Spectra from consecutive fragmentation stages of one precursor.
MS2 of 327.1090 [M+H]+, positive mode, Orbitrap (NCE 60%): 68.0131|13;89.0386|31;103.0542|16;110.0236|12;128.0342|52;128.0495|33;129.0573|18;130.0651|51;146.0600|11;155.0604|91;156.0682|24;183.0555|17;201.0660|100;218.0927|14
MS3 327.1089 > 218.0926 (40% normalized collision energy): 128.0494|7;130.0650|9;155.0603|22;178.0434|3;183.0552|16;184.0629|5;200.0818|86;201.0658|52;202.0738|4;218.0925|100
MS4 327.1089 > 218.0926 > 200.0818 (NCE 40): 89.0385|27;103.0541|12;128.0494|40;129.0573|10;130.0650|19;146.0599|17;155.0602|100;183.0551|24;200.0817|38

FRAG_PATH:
C16H15N4O4+ -(C5H3NO2)-> C11H12N3O2+ -(H2O)-> C11H10N3O+
formula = C16H14N4O4
smiles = Cc1ocnc1C(=O)NCc1cccc(-n2ccc(C(=O)O)n2)c1
